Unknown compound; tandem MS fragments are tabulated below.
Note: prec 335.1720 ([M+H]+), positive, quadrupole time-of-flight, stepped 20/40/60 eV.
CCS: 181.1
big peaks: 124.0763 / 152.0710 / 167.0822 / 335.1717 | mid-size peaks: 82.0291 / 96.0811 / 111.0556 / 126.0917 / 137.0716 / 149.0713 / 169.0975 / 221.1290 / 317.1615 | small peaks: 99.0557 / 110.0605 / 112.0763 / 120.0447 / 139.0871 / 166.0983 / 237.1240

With [M+H]+ as the ion type, we get M = 335.1720 - 1.0073 = 334.1647.
Accurate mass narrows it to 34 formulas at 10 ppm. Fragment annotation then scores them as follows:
C16H22N4O4 +1.9 ppm, 99%
C11H23ClN8O2 +4.4 ppm, 96%
C10H23N8O3P +4.9 ppm, 96%
C11H20F2N8O2 -9.0 ppm, 94%
C12H18N10O2 +9.9 ppm, 94%
Formula C16H22N4O4 matches the most product ion signal (+1.9 ppm, 8 rings plus double bonds).
Taking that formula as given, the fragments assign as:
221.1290 C12H17N2O2+, loss of C4H6N2O2
169.0975 C8H13N2O2+, loss of C8H10N2O2
167.0822 C8H11N2O2+, loss of C8H12N2O2
152.0710 C8H10NO2+, loss of C8H13N3O2
137.0716 C7H9N2O+, loss of C9H14N2O3
124.0763 C7H10NO+, loss of C9H13N3O3
96.0811 C6H10N+, loss of C10H13N3O4
Cleaved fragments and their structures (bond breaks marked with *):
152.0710 *C(=O)c1oc(C(C)C)nc1C
124.0763 *c1oc(C(C)C)nc1C
The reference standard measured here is 4-methyl-N-[(3S,4S)-4-[(1-methyl-1H-pyrazol-4-yl)oxy]oxolan-3-yl]-2-(propan-2-yl)-1,3-oxazole-5-carboxamide, C16H22N4O4, Cc1nc(C(C)C)oc1C(=O)NC1COCC1Oc1cnn(C)c1.
